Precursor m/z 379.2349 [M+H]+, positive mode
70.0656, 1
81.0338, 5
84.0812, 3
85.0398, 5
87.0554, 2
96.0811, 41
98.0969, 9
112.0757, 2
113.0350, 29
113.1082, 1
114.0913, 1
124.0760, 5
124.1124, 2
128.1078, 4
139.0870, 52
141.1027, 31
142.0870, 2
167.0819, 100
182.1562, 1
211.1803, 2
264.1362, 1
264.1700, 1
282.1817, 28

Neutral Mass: 378.2267
Formula: C19H30N4O4
Smiles: CC1CN(CC2CCCN2CC(=O)NC(=O)NCc2ccco2)CC(C)O1
Instrument: Bruker timsTOF Pro 2
Collision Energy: 40 eV
Ccs: 194.3
